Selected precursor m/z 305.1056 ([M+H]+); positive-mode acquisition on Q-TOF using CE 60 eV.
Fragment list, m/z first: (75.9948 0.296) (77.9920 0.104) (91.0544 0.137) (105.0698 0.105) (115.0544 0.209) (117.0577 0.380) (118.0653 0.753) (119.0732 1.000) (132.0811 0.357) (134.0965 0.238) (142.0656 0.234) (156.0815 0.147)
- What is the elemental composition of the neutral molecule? C16H17ClN2O2
- Identify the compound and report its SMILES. Cc1cccc2c1N(C(=O)CCc1c(C)noc1Cl)CC2
